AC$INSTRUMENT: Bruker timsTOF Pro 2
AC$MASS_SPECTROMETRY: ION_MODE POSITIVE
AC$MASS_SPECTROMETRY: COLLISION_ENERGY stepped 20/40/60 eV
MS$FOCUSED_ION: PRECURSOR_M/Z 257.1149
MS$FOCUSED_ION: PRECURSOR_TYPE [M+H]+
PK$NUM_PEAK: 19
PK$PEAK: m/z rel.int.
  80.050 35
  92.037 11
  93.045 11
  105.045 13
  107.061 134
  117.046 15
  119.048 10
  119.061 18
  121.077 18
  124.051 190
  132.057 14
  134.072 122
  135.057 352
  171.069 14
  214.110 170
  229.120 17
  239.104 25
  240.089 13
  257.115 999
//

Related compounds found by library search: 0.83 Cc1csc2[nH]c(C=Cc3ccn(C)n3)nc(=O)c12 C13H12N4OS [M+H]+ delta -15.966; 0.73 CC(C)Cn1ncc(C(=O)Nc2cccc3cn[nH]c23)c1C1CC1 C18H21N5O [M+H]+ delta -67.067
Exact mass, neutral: 256.1073
From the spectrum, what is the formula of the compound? C12H12N6O
Peak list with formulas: 107.061 C6H7N2+
To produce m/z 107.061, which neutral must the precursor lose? C6H6N4O
IHD? 10
List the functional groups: pyrazole, pyrimidine
Can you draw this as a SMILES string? Cn1ccc(C=Cc2nc3c(cnn3C)c(=O)[nH]2)n1
